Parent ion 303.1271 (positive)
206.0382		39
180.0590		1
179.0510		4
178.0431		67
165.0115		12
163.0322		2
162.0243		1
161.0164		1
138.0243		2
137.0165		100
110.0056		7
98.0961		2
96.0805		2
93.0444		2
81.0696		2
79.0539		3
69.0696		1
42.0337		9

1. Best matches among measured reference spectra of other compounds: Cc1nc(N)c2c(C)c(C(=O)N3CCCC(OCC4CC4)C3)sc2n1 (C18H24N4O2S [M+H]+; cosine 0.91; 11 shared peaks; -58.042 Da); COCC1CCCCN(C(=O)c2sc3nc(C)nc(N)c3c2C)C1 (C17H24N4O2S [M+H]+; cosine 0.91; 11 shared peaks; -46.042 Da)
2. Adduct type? [M+H]+
3. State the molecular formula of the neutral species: C15H18N4OS
4. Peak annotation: 206.0382 C9H8N3OS+, 179.0510 C8H9N3S+, 178.0431 C8H8N3S+, 42.0337 C2H4N+
5. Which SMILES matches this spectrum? Cc1nc(N)c2c(C)c(C(=O)N3CCCC4CC43)sc2n1
6. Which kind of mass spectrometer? Orbitrap ID-X
7. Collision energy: NCE 60%
